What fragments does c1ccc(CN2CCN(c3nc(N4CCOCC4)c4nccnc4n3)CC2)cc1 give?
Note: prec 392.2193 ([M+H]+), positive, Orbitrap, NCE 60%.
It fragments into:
**large [over 30%]** 91.054 [C7H7+],174.077 [C8H8N5+],259.130 [C12H15N6O+]
**medium [5 to 30%]** 188.093 [C9H10N5+],200.093 [C10H10N5+],215.104 [C10H11N6+],233.114 [C10H13N6O+],285.146 [C14H17N6O+]
